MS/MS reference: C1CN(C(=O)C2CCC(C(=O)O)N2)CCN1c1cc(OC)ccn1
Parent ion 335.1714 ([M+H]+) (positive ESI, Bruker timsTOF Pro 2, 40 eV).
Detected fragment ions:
abundant (above 30% of base peak): 151.0874; 194.1296; 114.0557
less abundant (5-30%): 289.1662; 177.1030; 68.0498
low abundance (below 5%): 125.0716; 192.1137; 96.0454
Collision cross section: 172.5
